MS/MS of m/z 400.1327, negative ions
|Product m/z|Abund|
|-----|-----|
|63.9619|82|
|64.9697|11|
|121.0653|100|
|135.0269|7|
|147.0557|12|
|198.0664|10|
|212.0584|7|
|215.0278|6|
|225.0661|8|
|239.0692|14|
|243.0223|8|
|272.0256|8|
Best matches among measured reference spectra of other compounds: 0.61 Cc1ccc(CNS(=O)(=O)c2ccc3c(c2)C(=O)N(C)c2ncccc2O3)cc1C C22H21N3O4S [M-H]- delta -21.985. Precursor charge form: [M-H]-. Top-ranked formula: C20H23N3O4S. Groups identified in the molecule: lactam, sulfonamide, benzene ring, pyridine. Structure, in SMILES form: CN1C(=O)c2cc(S(=O)(=O)NC3CCCCCC3)ccc2Oc2cccnc21. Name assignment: N-cycloheptyl-11-methyl-10-oxo-10,11-dihydropyrido[3,2-b][1,4]benzoxazepine-8-sulfonamide. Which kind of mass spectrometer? Orbitrap ID-X. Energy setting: 60% (normalized).
